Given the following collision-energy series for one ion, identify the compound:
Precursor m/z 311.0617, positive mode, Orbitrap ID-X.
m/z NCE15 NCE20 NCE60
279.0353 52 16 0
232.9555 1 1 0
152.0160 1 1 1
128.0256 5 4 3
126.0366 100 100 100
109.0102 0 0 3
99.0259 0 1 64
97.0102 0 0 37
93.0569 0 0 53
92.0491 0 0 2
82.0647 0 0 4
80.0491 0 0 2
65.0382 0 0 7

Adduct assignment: [M+H]+
Determine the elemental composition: C14H15ClN2O2S
Output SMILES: s1ccc(C(CNC(=O)Nc2ccccc2Cl)OC)c1
